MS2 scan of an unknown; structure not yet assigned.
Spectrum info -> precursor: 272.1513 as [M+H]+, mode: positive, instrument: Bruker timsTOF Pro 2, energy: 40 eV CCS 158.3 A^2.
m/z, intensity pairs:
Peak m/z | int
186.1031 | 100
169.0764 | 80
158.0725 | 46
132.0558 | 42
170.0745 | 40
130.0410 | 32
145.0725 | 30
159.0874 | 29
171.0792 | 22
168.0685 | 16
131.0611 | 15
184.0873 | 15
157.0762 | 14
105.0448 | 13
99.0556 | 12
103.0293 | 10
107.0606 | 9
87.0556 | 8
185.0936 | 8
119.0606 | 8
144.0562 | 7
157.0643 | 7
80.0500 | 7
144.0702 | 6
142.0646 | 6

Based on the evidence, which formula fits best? C14H17N5O
Putative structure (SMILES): N#Cc1ncccc1N1CCCC(N2CCNC2=O)C1
